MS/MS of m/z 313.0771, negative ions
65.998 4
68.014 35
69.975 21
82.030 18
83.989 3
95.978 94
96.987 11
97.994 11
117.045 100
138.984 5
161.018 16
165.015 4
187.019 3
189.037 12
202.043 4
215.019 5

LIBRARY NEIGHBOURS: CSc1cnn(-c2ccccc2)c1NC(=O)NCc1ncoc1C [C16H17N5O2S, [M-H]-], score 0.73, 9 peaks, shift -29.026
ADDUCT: [M-H]-
CANDIDATE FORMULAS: C12H15FN4O3S (-1.6 ppm), C12H21ClFO4P (-2.0 ppm), C15H14N4O2S (+2.0 ppm), C12H18N4O2S2 (-8.7 ppm); 66 CHNOPSFCl formulas within 10 ppm
FORMULA: C15H14N4O2S
SMILES: c1ccc(-n2ncc(SC)c2NC(=O)Cc2ccon2)cc1
NAME: N-[4-(methylsulfanyl)-1-phenyl-1H-pyrazol-5-yl]-2-(1,2-oxazol-3-yl)acetamide
INSTRUMENT: Bruker timsTOF Pro 2
COLLISION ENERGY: 60 eV
CCS: 170.3
